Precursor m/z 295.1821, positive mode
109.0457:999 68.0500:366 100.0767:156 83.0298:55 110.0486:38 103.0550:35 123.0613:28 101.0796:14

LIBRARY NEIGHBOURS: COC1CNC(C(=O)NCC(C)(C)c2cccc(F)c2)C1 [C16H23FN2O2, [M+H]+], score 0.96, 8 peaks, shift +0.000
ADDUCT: [M+H]+
NEUTRAL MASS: 294.1744
FORMULA: C16H23FN2O2
SMILES: C1C(OC)CNC1C(=O)NCC(C)(C)c1ccccc1F
INSTRUMENT: Bruker timsTOF Pro 2
COLLISION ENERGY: 60 eV
CCS: 170.4
